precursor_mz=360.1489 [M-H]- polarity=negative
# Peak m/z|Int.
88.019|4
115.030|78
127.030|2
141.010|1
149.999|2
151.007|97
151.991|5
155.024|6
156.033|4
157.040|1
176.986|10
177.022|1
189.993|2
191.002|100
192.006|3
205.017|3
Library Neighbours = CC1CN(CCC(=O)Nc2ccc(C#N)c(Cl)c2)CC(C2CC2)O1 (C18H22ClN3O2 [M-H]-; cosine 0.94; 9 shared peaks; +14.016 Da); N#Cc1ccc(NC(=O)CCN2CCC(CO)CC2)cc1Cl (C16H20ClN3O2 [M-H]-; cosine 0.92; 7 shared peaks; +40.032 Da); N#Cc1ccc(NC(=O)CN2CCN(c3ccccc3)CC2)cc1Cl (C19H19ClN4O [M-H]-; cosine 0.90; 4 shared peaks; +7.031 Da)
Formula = C19H24ClN3O2
Smiles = N#Cc1ccc(NC(=O)CCN2CCC(C3CCCO3)CC2)cc1Cl
Instrument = Bruker timsTOF Pro 2
Collision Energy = 60 eV
Ccs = 195.3
